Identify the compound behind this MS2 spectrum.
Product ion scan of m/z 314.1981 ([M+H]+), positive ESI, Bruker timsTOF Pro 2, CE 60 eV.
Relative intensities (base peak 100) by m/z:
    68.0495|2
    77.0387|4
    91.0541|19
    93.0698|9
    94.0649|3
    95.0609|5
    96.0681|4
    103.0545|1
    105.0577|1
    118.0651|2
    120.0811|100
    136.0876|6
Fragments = 136.0876 C7H10N3+; 120.0811 C8H10N+; 93.0698 C7H9+; 91.0541 C7H7+; 77.0387 C6H5+
Formula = C17H23N5O
Groups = amide, tertiary amine, benzene ring
Smiles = Cc1ccc(NC(=O)CN(C)Cc2nc(C3CC3)nn2C)cc1
